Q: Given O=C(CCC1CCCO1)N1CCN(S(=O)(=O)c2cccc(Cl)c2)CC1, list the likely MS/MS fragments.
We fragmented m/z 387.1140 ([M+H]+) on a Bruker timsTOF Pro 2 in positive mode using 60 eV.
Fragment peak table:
• (77.039,15) <C6H5+>
• (79.055,76) <C6H7+>
• (81.070,100) <C6H9+>
• (85.029,78) <C4H5O2+>
• (85.076,61) <C4H9N2+>
• (109.065,15) <C7H9O+>
• (111.000,31) <C6H4Cl+>
• (127.076,15) <C7H11O2+>
Collision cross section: 188.3
